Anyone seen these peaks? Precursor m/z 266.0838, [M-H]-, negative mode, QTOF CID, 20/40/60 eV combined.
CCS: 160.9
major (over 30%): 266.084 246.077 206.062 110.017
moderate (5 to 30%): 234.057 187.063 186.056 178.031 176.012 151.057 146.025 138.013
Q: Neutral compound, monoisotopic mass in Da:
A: 267.0907
Q: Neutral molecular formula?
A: C13H14FNO4
Q: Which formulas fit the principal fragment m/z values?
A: 246.077 C13H12NO4-, 234.057 C12H9FNO3-, 206.062 C11H9FNO2-, 186.056 C11H8NO2-, 110.017 C6H3FO-
Q: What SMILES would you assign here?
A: COC(=O)CN(C(=O)c1ccc(O)cc1F)C1CC1
